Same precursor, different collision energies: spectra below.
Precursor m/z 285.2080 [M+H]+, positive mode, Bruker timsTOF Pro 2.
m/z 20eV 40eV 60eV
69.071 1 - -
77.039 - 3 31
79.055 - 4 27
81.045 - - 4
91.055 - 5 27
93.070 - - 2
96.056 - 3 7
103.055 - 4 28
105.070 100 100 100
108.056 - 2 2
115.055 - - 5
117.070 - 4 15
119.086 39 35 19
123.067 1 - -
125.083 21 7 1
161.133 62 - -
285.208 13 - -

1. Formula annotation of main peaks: 161.133 C12H17+, 125.083 C5H9N4+, 119.086 C9H11+, 117.070 C9H9+, 105.070 C8H9+, 103.055 C8H7+, 91.055 C7H7+, 79.055 C6H7+
2. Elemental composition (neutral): C17H24N4
3. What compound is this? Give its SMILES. Cc1ccccc1C(NCc1nccc(N)n1)C(C)(C)C
